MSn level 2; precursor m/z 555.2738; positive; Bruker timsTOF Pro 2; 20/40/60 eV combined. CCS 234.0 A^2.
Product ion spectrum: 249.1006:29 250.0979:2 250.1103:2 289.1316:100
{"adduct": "[2M+Na]+", "formula": "C17H18N2O", "groups": "amide; benzene ring; pyridine; alkyne", "smiles": "C#CC(C)N(C)C(=O)c1cc(C)cc2c(C)ccnc12", "name": "N-(but-3-yn-2-yl)-N,4,6-trimethylquinoline-8-carboxamide"}
